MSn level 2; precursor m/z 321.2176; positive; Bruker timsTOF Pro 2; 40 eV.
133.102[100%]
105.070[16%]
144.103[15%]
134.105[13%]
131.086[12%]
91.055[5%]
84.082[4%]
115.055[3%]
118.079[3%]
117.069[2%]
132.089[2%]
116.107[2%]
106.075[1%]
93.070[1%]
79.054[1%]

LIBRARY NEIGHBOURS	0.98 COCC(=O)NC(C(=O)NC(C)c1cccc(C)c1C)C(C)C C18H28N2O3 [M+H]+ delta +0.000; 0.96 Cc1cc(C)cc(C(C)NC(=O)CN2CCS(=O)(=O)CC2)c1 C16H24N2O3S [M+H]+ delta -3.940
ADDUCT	[M+H]+
NEUTRAL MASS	320.2100
FORMULA	C18H28N2O3
PRECURSOR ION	C18H29N2O3+
FRAGMENTS	144.103 C7H14NO2+, 133.102 C10H13+, 131.086 C10H11+, 105.070 C8H9+, 91.055 C7H7+
GROUPS	amide; methoxy; benzene ring
SMILES	COCC(=O)NC(C(=O)NC(C)c1cc(C)ccc1C)C(C)C
